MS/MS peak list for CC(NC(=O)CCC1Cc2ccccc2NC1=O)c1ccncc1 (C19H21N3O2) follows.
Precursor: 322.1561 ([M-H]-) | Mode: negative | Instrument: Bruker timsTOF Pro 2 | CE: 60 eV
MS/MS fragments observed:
	158.059 Th, 186
	148.062 Th, 23
	146.062 Th, 65
	144.045 Th, 1000
	119.061 Th, 31
	116.051 Th, 113
	84.047 Th, 122
	78.036 Th, 356
CCS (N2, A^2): 180.8
